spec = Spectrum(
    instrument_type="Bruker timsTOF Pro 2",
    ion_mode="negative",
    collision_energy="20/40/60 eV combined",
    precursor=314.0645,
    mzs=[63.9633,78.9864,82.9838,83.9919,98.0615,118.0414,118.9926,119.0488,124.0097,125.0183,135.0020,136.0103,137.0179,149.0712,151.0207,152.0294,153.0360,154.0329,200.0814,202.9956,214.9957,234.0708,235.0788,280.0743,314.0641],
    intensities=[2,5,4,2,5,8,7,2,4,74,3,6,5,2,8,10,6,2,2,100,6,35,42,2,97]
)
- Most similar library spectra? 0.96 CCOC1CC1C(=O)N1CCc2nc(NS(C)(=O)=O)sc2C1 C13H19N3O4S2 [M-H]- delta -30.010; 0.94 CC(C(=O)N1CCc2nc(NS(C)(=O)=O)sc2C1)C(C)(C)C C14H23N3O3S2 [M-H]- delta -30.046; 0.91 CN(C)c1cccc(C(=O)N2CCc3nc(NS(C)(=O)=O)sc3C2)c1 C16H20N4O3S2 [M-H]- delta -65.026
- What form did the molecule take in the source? [M-H]-
- Neutral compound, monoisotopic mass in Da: 315.0711
- What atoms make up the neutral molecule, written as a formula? C12H17N3O3S2
- Groups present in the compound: amide, sulfonamide, thiazole
- Please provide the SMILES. CS(=O)(=O)Nc1nc2c(s1)CN(C(=O)CC1CC1)CC2
